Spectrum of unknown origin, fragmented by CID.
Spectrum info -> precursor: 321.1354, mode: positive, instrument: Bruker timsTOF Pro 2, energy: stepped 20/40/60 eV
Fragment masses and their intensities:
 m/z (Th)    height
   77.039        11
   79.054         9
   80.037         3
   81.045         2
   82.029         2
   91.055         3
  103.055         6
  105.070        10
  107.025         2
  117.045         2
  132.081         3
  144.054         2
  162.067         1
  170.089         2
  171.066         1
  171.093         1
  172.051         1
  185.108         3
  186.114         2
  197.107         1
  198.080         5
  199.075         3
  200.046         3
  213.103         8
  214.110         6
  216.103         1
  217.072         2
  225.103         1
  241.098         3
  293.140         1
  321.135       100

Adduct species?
[M+H]+
exact_mass_neutral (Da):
320.1273
Precursor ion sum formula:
C18H17N4O2+
Product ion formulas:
105.070 C8H9+, 79.054 C6H7+, 77.039 C6H5+
Fragment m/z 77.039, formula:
C6H5+
For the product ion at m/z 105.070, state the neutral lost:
C10H8N4O2
Elemental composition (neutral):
C18H16N4O2
What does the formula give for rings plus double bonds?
13
Substructure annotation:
amide, benzene ring, pyridine
Structural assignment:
Cc1ccc(Oc2ccc(NC(=O)c3ccnnc3)cn2)cc1C
Title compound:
N-[6-(3,4-dimethylphenoxy)pyridin-3-yl]pyridazine-4-carboxamide
